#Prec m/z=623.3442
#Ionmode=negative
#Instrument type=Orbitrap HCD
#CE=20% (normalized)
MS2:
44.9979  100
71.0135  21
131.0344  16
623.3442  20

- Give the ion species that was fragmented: [M+HCOO]-
- Based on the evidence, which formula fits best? C32H50O9
- Likely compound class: Lipids and lipid-like molecules > Steroids and steroid derivatives > Steroidal glycosides
- Structure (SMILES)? CC1CCC2(OC1)OC1CC3C4CC=C5CC(O)CC(OC6OCC(O)C(O)C6O)C5(C)C4CCC3(C)C1(O)C2C
